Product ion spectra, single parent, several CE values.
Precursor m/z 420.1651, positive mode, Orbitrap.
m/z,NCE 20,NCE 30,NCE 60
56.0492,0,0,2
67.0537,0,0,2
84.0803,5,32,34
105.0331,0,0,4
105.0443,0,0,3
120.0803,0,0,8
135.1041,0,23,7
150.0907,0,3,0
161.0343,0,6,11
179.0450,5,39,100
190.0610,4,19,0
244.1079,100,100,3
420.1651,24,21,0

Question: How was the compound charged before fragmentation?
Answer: [M+H]+
Question: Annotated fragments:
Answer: 244.1079 C13H14N3O2+; 190.0610 C9H8N3O2+; 161.0343 C8H5N2O2+; 84.0803 C5H10N+
Question: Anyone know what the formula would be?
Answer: C20H20F3N5O2
Question: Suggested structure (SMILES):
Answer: CN(c1ncccc1C(F)(F)F)C1CCCN(C(=O)c2cc(-c3ccco3)[nH]n2)C1
